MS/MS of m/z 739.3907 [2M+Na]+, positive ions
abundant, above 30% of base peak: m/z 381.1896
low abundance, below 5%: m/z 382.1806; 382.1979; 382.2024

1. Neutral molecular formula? C19H26N4O3
2. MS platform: Bruker timsTOF Pro 2
3. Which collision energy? 60 eV
4. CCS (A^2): 267.7
